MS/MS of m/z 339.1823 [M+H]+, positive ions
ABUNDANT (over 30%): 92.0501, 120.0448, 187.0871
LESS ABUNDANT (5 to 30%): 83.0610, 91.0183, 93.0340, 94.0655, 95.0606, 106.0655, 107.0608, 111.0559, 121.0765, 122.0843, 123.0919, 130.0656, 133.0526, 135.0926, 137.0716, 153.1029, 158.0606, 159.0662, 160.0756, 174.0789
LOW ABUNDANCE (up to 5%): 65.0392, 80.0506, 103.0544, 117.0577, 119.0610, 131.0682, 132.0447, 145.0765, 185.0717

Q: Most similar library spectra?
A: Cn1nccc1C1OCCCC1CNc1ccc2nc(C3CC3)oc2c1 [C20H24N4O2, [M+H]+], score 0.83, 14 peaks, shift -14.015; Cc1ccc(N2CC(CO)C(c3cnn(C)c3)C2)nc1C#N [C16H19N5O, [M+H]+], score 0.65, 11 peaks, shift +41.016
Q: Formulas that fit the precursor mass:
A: C12H22N10S (+0.2 ppm), C19H22N4O2 (+2.2 ppm), C15H28ClFN2O3 (-6.6 ppm), C12H19FN10O (+6.8 ppm); 38 CHNOPSFCl formulas within 10 ppm
Q: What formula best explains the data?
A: C19H22N4O2
Q: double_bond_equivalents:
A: 11
Q: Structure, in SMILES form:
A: Cn1nccc1C1OCCC1CNc1ccc2oc(C3CC3)nc2c1
Q: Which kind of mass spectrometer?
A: Bruker timsTOF Pro 2
Q: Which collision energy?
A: 60 eV
Q: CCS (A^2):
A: 176.4
